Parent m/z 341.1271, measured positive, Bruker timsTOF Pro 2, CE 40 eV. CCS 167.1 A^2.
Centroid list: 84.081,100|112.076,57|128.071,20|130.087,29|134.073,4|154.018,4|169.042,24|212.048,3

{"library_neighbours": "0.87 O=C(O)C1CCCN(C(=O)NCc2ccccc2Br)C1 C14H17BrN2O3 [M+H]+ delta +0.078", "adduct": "[M+H]+", "formula": "C16H21ClN2O4", "fragments": "130.087 C6H12NO2+; 112.076 C6H10NO+; 84.081 C5H10N+", "groups": "carboxylic acid, methoxy, urea, benzene ring, piperidine, aryl chloride", "smiles": "COc1cc(CCNC(=O)N2CCCC(C(=O)O)C2)ccc1Cl"}
